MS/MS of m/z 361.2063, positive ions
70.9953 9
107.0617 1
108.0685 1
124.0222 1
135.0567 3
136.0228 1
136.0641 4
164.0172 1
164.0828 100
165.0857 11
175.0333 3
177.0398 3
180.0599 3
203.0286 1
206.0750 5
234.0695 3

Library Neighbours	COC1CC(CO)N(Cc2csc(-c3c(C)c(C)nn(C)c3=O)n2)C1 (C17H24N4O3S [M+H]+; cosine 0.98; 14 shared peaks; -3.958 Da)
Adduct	[M+H]+
Formula	C19H28N4OS
Smiles	Cc1nn(C)c(=O)c(-c2nc(CN(CCC(C)C)C3CC3)cs2)c1C
Name	4-(4-{[cyclopropyl(3-methylbutyl)amino]methyl}-1,3-thiazol-2-yl)-2,5,6-trimethyl-2,3-dihydropyridazin-3-one
Instrument	Bruker timsTOF Pro 2
Collision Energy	60 eV
Ccs	187.5
